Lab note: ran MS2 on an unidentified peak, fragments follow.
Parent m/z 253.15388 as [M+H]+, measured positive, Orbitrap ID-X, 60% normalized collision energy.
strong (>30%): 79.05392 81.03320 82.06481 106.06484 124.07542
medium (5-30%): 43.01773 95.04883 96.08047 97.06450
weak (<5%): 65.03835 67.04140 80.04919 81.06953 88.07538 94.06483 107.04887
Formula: C13H20N2O3
Groups: amide; tertiary amine; morpholine; furan
Smiles: CC(=O)NCC(c1ccc(C)o1)N1CCOCC1
Name: N-[2-(5-methylfuran-2-yl)-2-(morpholin-4-yl)ethyl]acetamide
